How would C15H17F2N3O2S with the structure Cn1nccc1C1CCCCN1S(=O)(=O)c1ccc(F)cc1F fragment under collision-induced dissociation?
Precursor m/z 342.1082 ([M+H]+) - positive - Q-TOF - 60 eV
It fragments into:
81.0450 91 C4H5N2+
82.0653 52 C5H8N+
83.0604 489 C4H7N2+
94.0655 30 C6H8N+
95.0607 94 C5H7N2+
101.0199 235
107.0609 43 C6H7N2+
108.0558 33 C5H6N3+
109.0763 137 C6H9N2+
113.0201 936 C6H3F2+
121.0768 76
122.0728 106
123.0918 28 C7H11N2+
129.0152 999
133.0763 29 C8H9N2+
136.0877 29
141.0264 174
150.1030 707 C8H12N3+
176.9821 458 C6H3F2O2S+
178.9776 31
